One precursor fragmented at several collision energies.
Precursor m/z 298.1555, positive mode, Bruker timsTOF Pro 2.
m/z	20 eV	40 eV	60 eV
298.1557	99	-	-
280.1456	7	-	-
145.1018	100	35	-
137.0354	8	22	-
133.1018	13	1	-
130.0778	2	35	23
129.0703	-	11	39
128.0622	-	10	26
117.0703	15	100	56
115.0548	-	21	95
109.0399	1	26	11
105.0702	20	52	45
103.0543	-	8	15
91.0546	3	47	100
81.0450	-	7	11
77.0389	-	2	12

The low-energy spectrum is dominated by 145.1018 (C11H13+), the high-energy spectrum by 91.0546 (C7H7+).
Anyone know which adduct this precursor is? [M+H]+. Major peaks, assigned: 145.1018 C11H13+, 137.0354 C6H5N2O2+, 133.1018 C10H13+, 130.0778 C10H10+, 129.0703 C10H9+, 128.0622 C10H8+, 117.0703 C9H9+, 115.0548 C9H7+. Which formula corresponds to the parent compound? C17H19N3O2. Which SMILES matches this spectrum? c1cccc2c1C(CC)N(C(=O)c1ccc(OC)nn1)CC2.
